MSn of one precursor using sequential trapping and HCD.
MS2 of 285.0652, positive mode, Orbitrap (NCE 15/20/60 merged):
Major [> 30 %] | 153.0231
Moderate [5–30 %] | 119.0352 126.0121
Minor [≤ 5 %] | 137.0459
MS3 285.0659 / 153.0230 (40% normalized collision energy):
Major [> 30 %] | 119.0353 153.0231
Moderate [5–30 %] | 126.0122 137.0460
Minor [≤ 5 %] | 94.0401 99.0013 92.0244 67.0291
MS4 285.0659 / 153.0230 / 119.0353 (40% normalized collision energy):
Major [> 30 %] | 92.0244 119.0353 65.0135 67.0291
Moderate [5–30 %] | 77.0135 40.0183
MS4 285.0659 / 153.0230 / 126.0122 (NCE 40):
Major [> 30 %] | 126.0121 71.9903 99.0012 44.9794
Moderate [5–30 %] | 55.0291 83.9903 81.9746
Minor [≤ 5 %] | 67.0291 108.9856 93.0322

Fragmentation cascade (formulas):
C10H13N4O4S+, minus C5H8O4 gives C5H5N4S+, minus H2S gives C5H3N4+
C10H13N4O4S+, minus C5H8O4 gives C5H5N4S+, minus CHN gives C4H4N3S+
Which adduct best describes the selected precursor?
[M+H]+
Best-fit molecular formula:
C10H12N4O4S
What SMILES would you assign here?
OCC1OC(n2cnc3c(=S)nc[nH]c32)C(O)C1O
